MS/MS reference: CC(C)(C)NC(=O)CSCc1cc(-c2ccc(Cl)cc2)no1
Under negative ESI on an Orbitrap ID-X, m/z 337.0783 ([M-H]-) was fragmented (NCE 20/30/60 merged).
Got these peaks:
101.006|1.00 57.975|0.65 [CNS-] 337.077|0.28 [C16H18ClN2O2S-] 146.064|0.25 [C6H12NOS-] 303.090|0.22
154.087|0.20 73.011|0.14 [C3H5S-] 58.996|0.08 [C2H3S-] 204.021|0.06 200.074|0.06
222.985|0.06 140.107|0.05 44.998|0.04
